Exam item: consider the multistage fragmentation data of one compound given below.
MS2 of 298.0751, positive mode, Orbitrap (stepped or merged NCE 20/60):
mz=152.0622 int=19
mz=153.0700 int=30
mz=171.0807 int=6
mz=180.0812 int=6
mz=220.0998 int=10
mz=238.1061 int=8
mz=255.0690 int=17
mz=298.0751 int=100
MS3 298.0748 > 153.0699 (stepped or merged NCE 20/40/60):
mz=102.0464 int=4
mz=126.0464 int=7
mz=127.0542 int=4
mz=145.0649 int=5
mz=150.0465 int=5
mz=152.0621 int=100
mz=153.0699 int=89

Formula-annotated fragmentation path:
C16H13ClN3O+ -(C4H4ClN3O)-> C12H9+
adduct	[M+H]+
formula	C16H12ClN3O
smiles	Nc1nc(=O)n(-c2cccc(-c3ccccc3)c2)cc1Cl
